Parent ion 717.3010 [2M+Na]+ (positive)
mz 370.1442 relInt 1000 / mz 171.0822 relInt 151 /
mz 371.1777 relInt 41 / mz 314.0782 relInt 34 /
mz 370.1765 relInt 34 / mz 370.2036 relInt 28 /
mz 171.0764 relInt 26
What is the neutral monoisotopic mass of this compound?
347.1555
From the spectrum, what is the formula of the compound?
C19H25NO3S
2D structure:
COc1ccc(CN2CCC(C)(C)S(=O)(=O)CC2)c2ccccc12
MS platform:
Bruker timsTOF Pro 2
Energy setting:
20/40/60 eV combined
CCS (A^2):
239.7
